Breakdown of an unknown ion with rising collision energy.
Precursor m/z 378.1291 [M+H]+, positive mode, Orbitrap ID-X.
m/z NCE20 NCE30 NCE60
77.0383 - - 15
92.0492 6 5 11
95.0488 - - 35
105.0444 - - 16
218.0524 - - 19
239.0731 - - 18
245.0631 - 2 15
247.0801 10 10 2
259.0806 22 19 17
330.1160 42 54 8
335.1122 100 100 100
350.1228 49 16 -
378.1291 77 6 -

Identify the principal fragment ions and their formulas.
77.0383 C6H5+
Composition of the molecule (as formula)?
C16H14F3N7O
Best-matching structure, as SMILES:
FC(F)(F)c1nc(N2CCOCC2)ncc1-c1nnnn1-c1ccccc1
